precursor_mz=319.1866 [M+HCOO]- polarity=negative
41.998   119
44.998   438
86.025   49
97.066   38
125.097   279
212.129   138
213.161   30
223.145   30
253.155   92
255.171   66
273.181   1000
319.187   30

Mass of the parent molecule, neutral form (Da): 274.1893
Give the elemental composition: C13H26N2O4
What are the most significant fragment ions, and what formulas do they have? 273.181 C13H25N2O4-; 255.171 C13H23N2O3-; 212.129 C11H18NO3-; 125.097 C8H13O-; 41.998 CNO-
In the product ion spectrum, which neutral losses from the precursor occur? CH2O2 (formic acid from the adduct) to 273.181
What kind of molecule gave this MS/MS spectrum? Organic nitrogen compounds > Organonitrogen compounds > Amines
Substructure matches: amide, alcohol, long alkyl chain
Proposed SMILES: C(CCCCC(=O)NCCO)CCC(=O)NCCO
Name: Adelmidrol
MS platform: Orbitrap ID-X, MSn scans merged into one pseudo-MS2
Which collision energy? merged NCE 15/20/40/60
